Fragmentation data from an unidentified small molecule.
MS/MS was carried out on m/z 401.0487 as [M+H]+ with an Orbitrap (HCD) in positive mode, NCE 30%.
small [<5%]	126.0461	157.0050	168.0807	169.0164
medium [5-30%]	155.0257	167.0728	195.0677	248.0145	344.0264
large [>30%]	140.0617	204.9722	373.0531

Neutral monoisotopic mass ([M+H]+): 401.0487 - 1.0073 = 400.0414 Da
Mass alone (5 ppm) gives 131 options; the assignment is C15H14ClFN4O4S, error +1.5 ppm, RDBE 10.
Here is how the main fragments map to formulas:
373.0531 C14H15ClFN4O3S+, loss of carbon monoxide (CO)
344.0264 C13H12ClFN3O3S+, loss of C2H3NO
248.0145 C9H11ClNO3S+, loss of C6H4FN3O
204.9722 C7H6ClO3S+, loss of C8H9FN4O
195.0677 C8H8FN4O+, loss of C7H7ClO3S
167.0728 C7H8FN4+, loss of C8H7ClO4S
140.0617 C6H7FN3+, loss of C9H8ClNO4S
With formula C15H14ClFN4O4S, the structure that explains the spectrum is COc1ccc(S(=O)(=O)N2CCN(c3ncc(F)cn3)C(=O)C2)cc1Cl.
